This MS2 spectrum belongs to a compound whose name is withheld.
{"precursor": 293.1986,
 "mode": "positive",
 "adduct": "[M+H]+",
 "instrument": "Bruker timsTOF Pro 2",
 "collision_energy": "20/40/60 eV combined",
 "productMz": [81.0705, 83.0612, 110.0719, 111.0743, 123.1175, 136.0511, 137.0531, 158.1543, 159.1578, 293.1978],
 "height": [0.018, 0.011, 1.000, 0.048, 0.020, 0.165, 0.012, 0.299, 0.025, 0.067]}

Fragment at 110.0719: C5H8N3+
What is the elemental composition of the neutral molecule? C15H24N4O2
Ring/double-bond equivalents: 6
Please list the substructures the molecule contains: urea
Give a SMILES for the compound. Cc1nnccc1NC(=O)NCCC1CCC(C)(C)CO1
